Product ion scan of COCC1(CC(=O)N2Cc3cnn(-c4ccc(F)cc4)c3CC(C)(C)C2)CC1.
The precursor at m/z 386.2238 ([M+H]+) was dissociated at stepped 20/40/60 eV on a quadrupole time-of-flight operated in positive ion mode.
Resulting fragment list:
"99.0806","6"
"115.0546","4"
"135.0481","5"
"148.0558","6"
"161.0628","3"
"162.0718","28"
"169.0768","5"
"172.0560","11"
"174.0594","16"
"189.0826","100"
"243.1293","7"
"258.1403","9"
"260.1555","6"
"286.1351","9"
"354.1979","49"
"386.2245","55"
